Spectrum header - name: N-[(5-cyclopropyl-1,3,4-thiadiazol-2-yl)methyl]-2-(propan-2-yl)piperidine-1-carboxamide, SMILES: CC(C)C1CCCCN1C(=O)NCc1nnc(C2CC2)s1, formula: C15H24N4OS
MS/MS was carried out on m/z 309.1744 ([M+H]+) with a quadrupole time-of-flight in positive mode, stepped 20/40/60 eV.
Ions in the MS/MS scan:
154.123:1000 | 182.039:970 | 128.144:497 | 139.033:416 | 309.174:345 | 85.011:116 | 112.113:68 | 98.061:66 | 109.102:64 | 98.097:63 | 126.129:60 | 99.014:42 | 112.076:41 | 84.081:35 | 137.097:24 | 112.022:22
Ion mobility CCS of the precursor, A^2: 177.3
